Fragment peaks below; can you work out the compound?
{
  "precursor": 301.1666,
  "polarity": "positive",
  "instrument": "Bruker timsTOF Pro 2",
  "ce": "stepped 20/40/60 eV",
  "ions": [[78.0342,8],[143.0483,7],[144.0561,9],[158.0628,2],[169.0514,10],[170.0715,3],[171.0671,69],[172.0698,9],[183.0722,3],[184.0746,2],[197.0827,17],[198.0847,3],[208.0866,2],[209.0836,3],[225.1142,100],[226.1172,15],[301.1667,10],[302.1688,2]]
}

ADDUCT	[M+H]+
PRECURSOR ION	C16H21N4O2+
FORMULA	C16H20N4O2
SMILES	N#Cc1c(N2CCC(OCCCO)CC2)nc2ccccn12
